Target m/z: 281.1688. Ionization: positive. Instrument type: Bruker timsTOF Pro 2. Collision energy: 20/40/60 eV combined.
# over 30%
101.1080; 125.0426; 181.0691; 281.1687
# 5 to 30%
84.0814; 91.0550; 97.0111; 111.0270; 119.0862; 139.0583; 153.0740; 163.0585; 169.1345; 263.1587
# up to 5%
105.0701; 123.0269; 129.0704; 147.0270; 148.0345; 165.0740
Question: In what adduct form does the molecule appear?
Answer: [M+H]+
Question: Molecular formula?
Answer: C15H24N2OS
Question: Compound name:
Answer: 1-[3-(aminomethyl)pyrrolidin-1-yl]-4-(2,5-dimethylthiophen-3-yl)butan-1-one
Question: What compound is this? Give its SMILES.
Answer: Cc1cc(CCCC(=O)N2CCC(CN)C2)c(C)s1
